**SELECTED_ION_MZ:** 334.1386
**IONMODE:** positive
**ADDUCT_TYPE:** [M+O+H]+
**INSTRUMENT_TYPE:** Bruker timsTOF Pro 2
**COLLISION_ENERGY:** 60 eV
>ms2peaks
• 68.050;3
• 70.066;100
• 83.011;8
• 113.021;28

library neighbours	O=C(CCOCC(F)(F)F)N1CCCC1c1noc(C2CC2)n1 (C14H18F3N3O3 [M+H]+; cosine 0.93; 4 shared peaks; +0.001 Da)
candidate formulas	C16H19N3O4 (-3.6 ppm), C13H26ClF2NOS (-8.7 ppm), C14H24FN3S2 (-10.0 ppm); 41 CHNOPSFCl formulas within 10 ppm
formula	C16H19N3O4
fragments	70.066 C4H8N+; 68.050 C4H6N+
groups	amide, imide, alcohol, urea, benzene ring
smiles	C(C(=O)NC1c2ccccc2CC1O)N1C(=O)NC(=O)C1(C)C
